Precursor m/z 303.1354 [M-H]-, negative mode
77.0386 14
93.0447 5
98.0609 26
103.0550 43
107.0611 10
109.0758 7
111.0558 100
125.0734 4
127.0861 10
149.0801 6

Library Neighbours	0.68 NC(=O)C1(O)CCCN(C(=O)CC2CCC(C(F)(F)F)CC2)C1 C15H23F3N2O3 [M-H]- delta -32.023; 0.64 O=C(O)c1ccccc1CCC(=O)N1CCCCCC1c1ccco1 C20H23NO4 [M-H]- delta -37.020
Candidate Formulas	C16H20N2O4 (+1.2 ppm), C10H21N6O3P (+4.6 ppm), C16H23ClF2O (+7.0 ppm), C7H19F3N8S (+7.0 ppm), C16H20F4O (-7.7 ppm); 29 CHNOPSFCl formulas within 10 ppm
Formula	C16H20N2O4
Smiles	CC1(C)C(=O)NCCN1C(=O)CCc1ccccc1C(=O)O
Name	2-[3-(2,2-dimethyl-3-oxopiperazin-1-yl)-3-oxopropyl]benzoic acid
Instrument	Bruker timsTOF Pro 2
Collision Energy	60 eV
Ccs	172.0
